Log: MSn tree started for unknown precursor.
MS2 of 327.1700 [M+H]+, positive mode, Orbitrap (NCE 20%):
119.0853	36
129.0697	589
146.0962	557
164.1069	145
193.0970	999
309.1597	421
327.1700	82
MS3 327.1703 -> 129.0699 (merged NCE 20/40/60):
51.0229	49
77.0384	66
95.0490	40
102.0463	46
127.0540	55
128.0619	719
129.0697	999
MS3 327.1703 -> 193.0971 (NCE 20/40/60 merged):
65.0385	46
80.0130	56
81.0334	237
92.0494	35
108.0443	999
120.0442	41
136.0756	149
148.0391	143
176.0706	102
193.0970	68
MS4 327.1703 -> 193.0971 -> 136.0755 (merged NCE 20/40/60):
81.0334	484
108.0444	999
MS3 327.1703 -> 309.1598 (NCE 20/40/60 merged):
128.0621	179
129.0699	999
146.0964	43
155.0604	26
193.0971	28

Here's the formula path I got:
C19H23N2O3+ -(C9H14N2O3)-> C10H9+
C19H23N2O3+ -(C9H10O)-> C10H13N2O2+ -(C2H3NO)-> C8H10NO+
C19H23N2O3+ -(H2O)-> C19H21N2O2+
Question: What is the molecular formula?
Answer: C19H22N2O3
Question: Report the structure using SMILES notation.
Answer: c1cccc2c1CC(O)(CNC(=O)Nc1ccc(OCC)cc1)C2
